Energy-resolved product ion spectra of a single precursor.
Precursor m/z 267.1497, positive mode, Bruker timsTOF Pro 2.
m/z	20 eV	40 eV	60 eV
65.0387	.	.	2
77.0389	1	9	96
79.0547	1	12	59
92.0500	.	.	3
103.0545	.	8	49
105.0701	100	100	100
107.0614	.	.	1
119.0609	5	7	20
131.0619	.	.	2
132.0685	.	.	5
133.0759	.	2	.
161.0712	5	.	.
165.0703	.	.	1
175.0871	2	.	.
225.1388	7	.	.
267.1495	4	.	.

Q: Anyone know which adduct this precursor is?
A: [M+H]+
Q: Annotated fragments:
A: 119.0609 C7H7N2+; 105.0701 C8H9+; 103.0545 C8H7+; 79.0547 C6H7+; 77.0389 C6H5+
Q: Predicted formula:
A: C17H18N2O
Q: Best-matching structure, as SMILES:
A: c1ccc(C)cc1CN1CCC(=O)Nc2ccccc21
Q: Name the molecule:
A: 5-[(3-methylphenyl)methyl]-2,3,4,5-tetrahydro-1H-1,5-benzodiazepin-2-one
